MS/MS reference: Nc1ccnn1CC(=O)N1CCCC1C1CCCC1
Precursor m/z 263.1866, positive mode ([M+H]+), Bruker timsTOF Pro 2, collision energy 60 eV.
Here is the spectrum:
30-100%: 96.0567 [C4H6N3+] | 5-30%: 69.0460 [C3H5N2+], 77.0392 [C6H5+], 79.0300 [C4H3N2+], 79.0556 [C6H7+], 81.0712 [C6H9+], 84.0560 [C3H6N3+], 124.0526
CCS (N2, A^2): 165.5
